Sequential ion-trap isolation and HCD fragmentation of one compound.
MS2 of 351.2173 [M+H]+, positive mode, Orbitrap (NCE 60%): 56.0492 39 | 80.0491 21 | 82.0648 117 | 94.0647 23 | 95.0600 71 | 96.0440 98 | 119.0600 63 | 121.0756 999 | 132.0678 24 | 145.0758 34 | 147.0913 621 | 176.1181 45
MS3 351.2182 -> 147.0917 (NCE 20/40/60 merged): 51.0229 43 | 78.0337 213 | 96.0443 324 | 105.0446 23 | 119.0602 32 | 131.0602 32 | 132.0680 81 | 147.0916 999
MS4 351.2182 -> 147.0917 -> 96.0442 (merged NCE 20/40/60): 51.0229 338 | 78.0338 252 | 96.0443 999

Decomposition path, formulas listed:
C21H27N4O+ -(C12H16N2O)-> C9H11N2+
formula	C21H26N4O
smiles	O=C(CN1CCN(c2ccccn2)CC1)N1CC(Cc2ccccc2)C1
